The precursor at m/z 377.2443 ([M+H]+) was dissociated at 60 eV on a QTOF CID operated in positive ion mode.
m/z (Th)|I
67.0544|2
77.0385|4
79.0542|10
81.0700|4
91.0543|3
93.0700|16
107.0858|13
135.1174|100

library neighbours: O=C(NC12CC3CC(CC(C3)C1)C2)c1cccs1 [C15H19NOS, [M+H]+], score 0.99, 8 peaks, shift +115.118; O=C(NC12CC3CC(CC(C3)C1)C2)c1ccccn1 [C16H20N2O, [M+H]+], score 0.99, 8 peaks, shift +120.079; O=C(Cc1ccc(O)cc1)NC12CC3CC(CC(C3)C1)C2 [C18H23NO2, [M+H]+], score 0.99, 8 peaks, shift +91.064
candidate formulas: C24H31F3 (-2.0 ppm), C21H32N2O4 (+2.2 ppm), C21H32F4O (-5.1 ppm), C16H32F4N2O3 (+5.6 ppm); 33 CHNOPSFCl formulas within 10 ppm
formula: C21H32N2O4
smiles: C1C2CC3CC(C2)CC1(C(C(=O)N1CCOCC1)C(=O)N1CCOCC1)C3
